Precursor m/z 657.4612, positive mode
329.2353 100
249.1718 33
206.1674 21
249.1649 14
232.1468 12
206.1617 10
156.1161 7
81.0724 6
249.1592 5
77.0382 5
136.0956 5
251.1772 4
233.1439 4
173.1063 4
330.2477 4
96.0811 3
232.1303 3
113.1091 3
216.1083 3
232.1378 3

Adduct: [2M+H]+
Formula: C19H28N4O
Smiles: CN(Cc1cccnc1)CC1CCN(C(=O)NC2C=CCCC2)C1
Instrument: Bruker timsTOF Pro 2
Collision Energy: 20/40/60 eV combined
Ccs: 257.7
